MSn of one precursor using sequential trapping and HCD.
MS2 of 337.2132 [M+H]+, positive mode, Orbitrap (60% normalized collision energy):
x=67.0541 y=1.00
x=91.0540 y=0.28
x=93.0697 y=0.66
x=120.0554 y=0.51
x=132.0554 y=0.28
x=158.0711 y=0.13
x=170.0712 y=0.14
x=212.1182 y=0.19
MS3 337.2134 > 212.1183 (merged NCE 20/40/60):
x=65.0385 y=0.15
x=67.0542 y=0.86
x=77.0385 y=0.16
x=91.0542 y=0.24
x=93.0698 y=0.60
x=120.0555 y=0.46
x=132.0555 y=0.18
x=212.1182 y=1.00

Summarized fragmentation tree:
C19H25N6+ -(C6H11N3)-> C13H14N3+
Question: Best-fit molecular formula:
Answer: C19H24N6
Question: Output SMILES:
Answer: CC(C)(C)c1cn(C2CC3CCC(C2)N3c2cccc(C#N)n2)nn1
